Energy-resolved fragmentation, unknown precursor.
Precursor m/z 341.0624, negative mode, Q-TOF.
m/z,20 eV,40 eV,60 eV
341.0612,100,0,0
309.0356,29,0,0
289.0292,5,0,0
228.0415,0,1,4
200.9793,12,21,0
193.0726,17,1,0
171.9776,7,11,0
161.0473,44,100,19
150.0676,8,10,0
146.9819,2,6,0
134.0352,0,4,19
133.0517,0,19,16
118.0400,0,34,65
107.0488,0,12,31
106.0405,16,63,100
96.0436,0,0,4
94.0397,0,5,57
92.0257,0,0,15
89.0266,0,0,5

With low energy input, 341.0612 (C14H12ClF2N4O2-) is the prominent product ion; with high energy input, 106.0405 (C5H4N3-) is.
adduct: [M-H]-
fragments: 309.0356 C13H8ClF2N4O-, 200.9793 C8H2ClF2NO-, 193.0726 C8H9N4O2-, 171.9776 C7HClF2N-, 161.0473 C7H5N4O-, 150.0676 C7H8N3O-, 134.0352 C6H4N3O-, 133.0517 C6H5N4-
formula: C14H13ClF2N4O2
smiles: COC1CC(c2ncn[nH]2)N(C(=O)c2cc(F)c(F)cc2Cl)C1
